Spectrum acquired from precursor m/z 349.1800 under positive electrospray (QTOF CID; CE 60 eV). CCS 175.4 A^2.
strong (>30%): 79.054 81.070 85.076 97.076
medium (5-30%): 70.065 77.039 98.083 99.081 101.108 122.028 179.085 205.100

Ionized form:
[M+H]+
Which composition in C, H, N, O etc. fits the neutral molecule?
C15H28N2O5S
Proper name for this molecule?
1-[(3S)-4-methanesulfonyl-3-methylpiperazin-1-yl]-2-[(oxan-2-yl)methoxy]propan-1-one
Any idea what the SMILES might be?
CC(OCC1CCCCO1)C(=O)N1CCN(S(C)(=O)=O)C(C)C1
